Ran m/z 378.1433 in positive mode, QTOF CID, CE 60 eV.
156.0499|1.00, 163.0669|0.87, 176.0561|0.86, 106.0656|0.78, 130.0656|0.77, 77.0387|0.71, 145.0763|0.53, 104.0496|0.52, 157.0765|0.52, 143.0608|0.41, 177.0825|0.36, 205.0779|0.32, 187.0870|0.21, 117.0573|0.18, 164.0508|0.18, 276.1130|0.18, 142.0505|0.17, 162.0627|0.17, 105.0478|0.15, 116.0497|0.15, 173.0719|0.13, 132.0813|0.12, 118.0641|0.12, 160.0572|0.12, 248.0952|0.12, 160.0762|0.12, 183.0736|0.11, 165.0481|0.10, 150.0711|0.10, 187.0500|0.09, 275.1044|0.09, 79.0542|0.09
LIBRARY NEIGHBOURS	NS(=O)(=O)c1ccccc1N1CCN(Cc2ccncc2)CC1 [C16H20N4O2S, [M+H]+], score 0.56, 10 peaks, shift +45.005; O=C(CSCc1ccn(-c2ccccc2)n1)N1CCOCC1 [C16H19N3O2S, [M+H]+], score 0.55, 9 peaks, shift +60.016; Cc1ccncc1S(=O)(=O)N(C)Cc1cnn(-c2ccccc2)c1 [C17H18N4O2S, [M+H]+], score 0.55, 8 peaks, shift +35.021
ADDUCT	[M+H]+
FORMULA	C19H18F3N3O2
PRECURSOR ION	C19H19F3N3O2+
DIAGNOSTIC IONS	77.0387 = phenyl
NAME	N-{4-[(2-oxo-1-phenylpyrrolidin-3-yl)amino]-3-(trifluoromethyl)phenyl}acetamide
SMILES	N(C(C)=O)c1ccc(NC2CCN(c3ccccc3)C2=O)c(C(F)(F)F)c1
